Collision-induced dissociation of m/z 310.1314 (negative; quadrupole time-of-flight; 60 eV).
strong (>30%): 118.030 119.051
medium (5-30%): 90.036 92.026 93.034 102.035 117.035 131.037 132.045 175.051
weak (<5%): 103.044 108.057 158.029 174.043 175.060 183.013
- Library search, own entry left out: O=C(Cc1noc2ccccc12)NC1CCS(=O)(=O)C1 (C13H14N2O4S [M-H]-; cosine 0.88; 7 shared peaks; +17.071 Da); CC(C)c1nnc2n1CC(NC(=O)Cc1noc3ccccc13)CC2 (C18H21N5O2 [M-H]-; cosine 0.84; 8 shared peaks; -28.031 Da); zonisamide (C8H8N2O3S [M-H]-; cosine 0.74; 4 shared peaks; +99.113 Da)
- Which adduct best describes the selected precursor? [M-H]-
- Formulas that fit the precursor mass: C8H19ClFN9O (+0.5 ppm), C16H17N5O2 (+1.5 ppm), C15H22ClN3O2 (-4.4 ppm), C13H23F2NO3S (+6.4 ppm), C9H22FN7S2 (+7.9 ppm); 27 CHNOPSFCl formulas within 10 ppm
- Formula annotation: C16H17N5O2
- Contained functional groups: amide; benzene ring
- Title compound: 2-(1,2-benzoxazol-3-yl)-N-{3-methyl-5H,6H,7H,8H-[1,2,4]triazolo[4,3-a]pyridin-6-yl}acetamide
- Please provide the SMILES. C1CC(NC(=O)Cc2noc3ccccc23)Cn2c(C)nnc21
